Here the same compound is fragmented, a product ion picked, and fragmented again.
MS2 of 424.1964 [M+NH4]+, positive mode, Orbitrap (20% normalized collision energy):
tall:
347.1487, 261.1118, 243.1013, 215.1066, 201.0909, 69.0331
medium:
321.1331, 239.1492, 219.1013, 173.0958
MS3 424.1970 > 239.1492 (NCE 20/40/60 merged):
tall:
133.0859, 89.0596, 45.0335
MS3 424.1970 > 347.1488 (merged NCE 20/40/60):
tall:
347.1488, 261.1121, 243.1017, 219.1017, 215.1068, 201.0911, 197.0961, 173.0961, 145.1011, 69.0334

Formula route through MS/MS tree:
C21H30NO8+ -(C2H7NO2)-> C19H23O6+
Q: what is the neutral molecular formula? C21H26O8
Which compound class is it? Terpene lactones
Molecular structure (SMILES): C=C(C)C(=O)OC1C2C(=C)C(=O)OC2CC(C)C=CC(=O)C(C)(O)C1OC(C)=O
Organism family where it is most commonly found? Asteraceae
